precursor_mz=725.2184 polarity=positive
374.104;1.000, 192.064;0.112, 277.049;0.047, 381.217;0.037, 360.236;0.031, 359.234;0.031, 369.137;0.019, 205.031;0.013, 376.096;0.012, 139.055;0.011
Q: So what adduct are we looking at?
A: [2M+Na]+
Q: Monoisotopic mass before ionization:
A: 351.1140
Q: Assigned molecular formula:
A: C17H21NO5S
Q: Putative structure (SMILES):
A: O=C(O)C1CCCN1C(=O)CCS(=O)(=O)c1ccc2c(c1)CCC2
Q: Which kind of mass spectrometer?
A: Bruker timsTOF Pro 2
Q: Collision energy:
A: 60 eV
Q: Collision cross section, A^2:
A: 263.2
